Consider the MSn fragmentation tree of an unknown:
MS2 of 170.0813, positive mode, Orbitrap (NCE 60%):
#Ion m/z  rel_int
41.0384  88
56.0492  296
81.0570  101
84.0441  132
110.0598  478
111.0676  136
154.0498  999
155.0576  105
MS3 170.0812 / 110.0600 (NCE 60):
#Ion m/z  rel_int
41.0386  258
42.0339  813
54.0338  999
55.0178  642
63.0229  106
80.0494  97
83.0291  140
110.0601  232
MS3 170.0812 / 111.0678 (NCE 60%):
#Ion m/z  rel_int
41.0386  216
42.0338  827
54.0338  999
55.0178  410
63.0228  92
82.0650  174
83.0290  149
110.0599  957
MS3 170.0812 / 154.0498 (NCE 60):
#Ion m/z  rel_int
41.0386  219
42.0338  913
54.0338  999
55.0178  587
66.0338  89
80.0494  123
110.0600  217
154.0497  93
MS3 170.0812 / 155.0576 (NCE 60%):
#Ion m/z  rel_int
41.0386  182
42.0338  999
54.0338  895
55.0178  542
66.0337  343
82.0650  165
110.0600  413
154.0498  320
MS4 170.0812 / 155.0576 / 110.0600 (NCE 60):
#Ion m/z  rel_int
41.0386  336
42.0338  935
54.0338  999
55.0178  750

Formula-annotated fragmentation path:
C8H12NO3+, minus C2H4O2 gives C6H8NO+
C8H12NO3+, minus C2H3O2 gives C6H9NO+
C8H12NO3+, minus CH4 gives C7H8NO3+
C8H12NO3+, minus CH3 gives C7H9NO3+, minus CHO2 gives C6H8NO+
Q: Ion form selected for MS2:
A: [M+H]+
Q: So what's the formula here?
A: C8H11NO3
Q: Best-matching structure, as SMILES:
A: Cc1nc(C(C)C)oc1C(=O)O
